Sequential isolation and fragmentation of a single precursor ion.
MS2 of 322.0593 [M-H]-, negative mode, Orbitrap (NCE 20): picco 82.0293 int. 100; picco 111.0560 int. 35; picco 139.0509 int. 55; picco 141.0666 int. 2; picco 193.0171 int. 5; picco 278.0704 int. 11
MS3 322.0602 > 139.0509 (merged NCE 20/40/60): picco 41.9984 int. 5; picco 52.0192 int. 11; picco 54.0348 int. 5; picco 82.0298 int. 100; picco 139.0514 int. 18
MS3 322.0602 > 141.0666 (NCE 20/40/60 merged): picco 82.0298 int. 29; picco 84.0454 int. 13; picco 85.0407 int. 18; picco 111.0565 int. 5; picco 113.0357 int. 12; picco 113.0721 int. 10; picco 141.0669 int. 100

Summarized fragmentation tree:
C14H13ClN3O4- -(C8H6ClNO2)-> C6H7N2O2-
C14H13ClN3O4- -(C8H4ClNO2)-> C6H9N2O2-
Identify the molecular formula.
C14H14ClN3O4
Putative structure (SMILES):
CN1N=C(C(=O)NC(C(=O)O)c2ccc(Cl)cc2)CCC1=O
